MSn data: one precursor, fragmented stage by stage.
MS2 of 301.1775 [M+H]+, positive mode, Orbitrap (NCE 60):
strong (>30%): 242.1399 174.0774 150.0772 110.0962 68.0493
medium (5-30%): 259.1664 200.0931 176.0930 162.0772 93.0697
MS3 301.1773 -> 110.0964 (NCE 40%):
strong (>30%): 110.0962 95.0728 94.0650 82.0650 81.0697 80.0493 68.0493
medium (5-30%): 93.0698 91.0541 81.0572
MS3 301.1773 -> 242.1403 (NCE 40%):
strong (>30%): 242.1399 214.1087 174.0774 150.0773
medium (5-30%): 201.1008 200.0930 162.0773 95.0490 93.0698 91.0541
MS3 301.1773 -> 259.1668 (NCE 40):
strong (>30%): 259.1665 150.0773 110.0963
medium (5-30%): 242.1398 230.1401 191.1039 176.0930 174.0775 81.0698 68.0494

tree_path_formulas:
C15H21N6O+ -(C8H9N5O)-> C7H12N+
C15H21N6O+ -(C2H5NO)-> C13H16N5+
C15H21N6O+ -(C2H2O)-> C13H19N6+
- MolecularFormula: C15H20N6O
- Give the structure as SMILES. c1nc2ncnc(N3C(C)CC4CN(C(C)=O)CC43)c2n1C
